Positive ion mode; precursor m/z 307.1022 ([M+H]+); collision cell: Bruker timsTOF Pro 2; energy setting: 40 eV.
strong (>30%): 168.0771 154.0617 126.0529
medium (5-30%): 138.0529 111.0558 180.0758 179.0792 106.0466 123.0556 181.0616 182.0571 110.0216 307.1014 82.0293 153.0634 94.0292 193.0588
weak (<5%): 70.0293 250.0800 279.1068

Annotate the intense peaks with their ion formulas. 180.0758 C8H10N3O2+; 168.0771 C7H10N3O2+; 138.0529 C5H7F3N+; 126.0529 C4H7F3N+; 111.0558 C5H7N2O+
What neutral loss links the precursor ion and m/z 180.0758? C3H4F3NO
Anyone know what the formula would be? C11H13F3N4O3
Q: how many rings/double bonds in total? 6
Q: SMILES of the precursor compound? Cn1c(=O)cc(N2CCN(CC(F)(F)F)C(=O)C2)[nH]c1=O
